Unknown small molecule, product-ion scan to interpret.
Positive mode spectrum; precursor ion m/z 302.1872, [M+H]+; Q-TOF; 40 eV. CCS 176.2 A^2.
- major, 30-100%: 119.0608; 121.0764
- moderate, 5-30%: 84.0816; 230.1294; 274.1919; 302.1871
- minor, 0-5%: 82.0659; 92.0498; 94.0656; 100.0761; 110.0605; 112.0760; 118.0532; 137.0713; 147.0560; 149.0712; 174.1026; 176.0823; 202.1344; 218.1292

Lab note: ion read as [M+H]+, so M = 302.1872 - 1.0073 = 301.1799 Da.
With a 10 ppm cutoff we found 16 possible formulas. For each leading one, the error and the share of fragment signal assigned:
C10H23N9S +0.7 ppm, 78%
C17H23N3O2 +3.0 ppm, 95%
C10H20FN9O +8.1 ppm, 89%
C12H21F2N7 -9.1 ppm, 78%
The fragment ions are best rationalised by C17H23N3O2 (delta +3.0 ppm, RDBE 8).
Can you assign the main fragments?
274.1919 C16H24N3O+, loss of carbon monoxide (CO)
230.1294 C13H16N3O+, loss of C4H8O
202.1344 C12H16N3+, loss of C5H8O2
121.0764 C7H9N2+, loss of C10H15NO2
119.0608 C7H7N2+, loss of C10H17NO2
84.0816 C5H10N+, loss of C12H14N2O2; tetrahydropyridinium (piperidine type)
82.0659 C5H8N+, loss of C12H16N2O2
The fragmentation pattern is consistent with O=C(c1ccnc(C2CC2)n1)N1CCCC(OCC2CC2)C1, formula C17H23N3O2.
